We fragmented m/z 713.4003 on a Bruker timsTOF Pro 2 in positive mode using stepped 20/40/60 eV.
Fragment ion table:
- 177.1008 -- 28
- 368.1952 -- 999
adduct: [2M+Na]+
formula: C19H27N3O3
precursor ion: C38H54N6NaO6+
fragments: 368.1952 C19H27N3NaO3+
smiles: Cc1cccc(OCC(C)NC(=O)N2CC3CCCC3(C(N)=O)C2)c1
